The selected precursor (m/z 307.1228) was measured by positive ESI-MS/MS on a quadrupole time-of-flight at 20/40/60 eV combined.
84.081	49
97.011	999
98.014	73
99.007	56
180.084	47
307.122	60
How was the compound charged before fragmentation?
[M+H]+
Top-ranked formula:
C14H18N4O2S
For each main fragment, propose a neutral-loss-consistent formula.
180.084 C10H14NS+, 97.011 C5H5S+, 84.081 C5H10N+
Q: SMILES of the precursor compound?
COC(=O)c1cn(C2CCN(Cc3cccs3)CC2)nn1
